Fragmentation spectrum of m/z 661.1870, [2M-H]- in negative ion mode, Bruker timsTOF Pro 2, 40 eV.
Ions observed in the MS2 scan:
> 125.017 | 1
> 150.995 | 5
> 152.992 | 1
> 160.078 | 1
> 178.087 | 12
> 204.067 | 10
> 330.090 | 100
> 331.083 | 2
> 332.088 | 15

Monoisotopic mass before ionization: 331.0975. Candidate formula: C18H18ClNO3. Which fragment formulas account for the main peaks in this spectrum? 330.090 C18H17ClNO3-, 204.067 C11H10NO3-, 178.087 C10H12NO2-. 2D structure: CC(Cc1ccc(NC(=O)Cc2ccc(Cl)cc2)cc1)C(=O)O. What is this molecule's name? 3-{4-[2-(4-chlorophenyl)acetamido]phenyl}-2-methylpropanoic acid.
